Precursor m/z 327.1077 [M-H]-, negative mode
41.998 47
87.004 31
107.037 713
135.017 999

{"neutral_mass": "328.1147", "candidate_formulas": "C14H15F3N4O2 (+0.8 ppm), C12H12N10O2 (+1.5 ppm), C9H18F6N4S (-2.0 ppm), C19H18ClFN2 (+2.2 ppm), C11H17ClN8O2 (-4.0 ppm); 31 CHNOPSFCl formulas within 5 ppm", "formula": "C14H15F3N4O2", "fragments": "41.998 CNO-", "diagnostic_ions": "41.998 = cyanate", "smiles": "c1cn(CCNC(=O)Nc2cccc(OC)c2)nc1C(F)(F)F", "instrument": "Orbitrap ID-X", "collision_energy": "NCE 60%"}
